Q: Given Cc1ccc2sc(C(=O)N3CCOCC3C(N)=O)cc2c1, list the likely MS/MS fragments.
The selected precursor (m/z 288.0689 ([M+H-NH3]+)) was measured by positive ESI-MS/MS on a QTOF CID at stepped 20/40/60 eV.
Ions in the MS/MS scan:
103.0550/19; 147.0271/24; 175.0220/100; 260.0749/4
CCS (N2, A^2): 161.5
